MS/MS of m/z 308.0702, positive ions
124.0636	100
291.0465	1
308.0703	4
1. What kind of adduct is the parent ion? [M+H]+
2. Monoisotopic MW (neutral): 307.0627
3. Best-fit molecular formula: C13H13N3O4S
4. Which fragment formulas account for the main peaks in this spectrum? 124.0636 C6H8N2O+
5. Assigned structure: Cn1cccc(NS(=O)(=O)c2ccc(C(N)=O)cc2)c1=O
6. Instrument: Bruker timsTOF Pro 2
7. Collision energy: 20 eV
8. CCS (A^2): 167.1
